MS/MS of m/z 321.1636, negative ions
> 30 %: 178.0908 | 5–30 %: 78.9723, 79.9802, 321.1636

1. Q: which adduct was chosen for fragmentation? [M-H]-
2. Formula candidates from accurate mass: C17H26N2O2S (-1.9 ppm), C10H23FN8OS (+2.9 ppm), C14H25ClF2N4 (-8.4 ppm); 30 CHNOPSFCl formulas within 10 ppm
3. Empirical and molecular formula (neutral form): C17H26N2O2S
4. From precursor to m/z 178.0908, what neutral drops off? C10H9N
5. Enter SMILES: CCCC(CCC)S(=O)(=O)NCCc1c[nH]c2ccccc12
6. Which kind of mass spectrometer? Bruker timsTOF Pro 2
7. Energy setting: 20/40/60 eV combined
8. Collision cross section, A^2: 184.9
